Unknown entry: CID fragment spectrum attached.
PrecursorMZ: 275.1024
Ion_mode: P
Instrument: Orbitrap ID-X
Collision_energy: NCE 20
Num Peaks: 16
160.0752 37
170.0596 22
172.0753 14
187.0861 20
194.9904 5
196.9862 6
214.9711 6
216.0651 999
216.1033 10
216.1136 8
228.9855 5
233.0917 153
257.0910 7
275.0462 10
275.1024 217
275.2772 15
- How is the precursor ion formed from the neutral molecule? [M+H]+
- Determine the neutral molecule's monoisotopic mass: 274.0954
- Composition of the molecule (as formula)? C14H14N2O4
- Resolved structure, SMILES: c1cccc2[nH]c(=O)cc(CC(NC(C)=O)C(=O)O)c12
